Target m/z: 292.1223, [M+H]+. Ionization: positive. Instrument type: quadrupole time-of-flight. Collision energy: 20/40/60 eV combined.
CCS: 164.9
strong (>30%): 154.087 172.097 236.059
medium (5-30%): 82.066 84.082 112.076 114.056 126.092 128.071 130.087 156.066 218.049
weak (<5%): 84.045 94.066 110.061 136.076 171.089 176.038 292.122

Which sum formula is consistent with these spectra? C12H21NO5S. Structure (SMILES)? CC(C)(C)S(=O)(=O)CC(=O)N1CCC(C(=O)O)CC1. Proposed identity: 1-[2-(2-methylpropane-2-sulfonyl)acetyl]piperidine-4-carboxylic acid.
